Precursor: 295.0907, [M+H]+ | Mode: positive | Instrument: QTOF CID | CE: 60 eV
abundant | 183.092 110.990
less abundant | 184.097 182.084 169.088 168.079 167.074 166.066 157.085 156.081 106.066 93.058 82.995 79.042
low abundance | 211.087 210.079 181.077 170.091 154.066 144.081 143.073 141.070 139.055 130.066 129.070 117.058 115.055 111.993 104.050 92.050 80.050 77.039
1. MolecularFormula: C17H14N2OS
2. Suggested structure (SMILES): O=C(Nc1ccc(Cc2ccncc2)cc1)c1cccs1
